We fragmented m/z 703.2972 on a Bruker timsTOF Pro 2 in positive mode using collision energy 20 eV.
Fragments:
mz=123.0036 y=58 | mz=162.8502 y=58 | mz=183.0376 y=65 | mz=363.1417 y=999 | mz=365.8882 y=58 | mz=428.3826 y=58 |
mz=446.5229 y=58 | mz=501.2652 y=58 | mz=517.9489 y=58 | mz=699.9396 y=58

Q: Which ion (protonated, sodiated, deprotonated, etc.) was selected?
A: [2M+Na]+
Q: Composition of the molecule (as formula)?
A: C18H20N4O3
Q: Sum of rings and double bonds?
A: 11
